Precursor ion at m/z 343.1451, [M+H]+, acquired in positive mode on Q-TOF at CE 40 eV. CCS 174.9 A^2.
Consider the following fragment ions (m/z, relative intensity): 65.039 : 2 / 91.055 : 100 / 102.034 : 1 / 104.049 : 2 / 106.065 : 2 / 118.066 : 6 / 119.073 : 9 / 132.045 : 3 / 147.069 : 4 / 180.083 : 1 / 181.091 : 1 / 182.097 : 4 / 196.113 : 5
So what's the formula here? C22H18N2O2
Tentative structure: c1ccc(NC(=O)COc2ccccc2C#N)c(Cc2ccccc2)c1
Library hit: N-(2-benzylphenyl)-2-(2-cyanophenoxy)acetamide
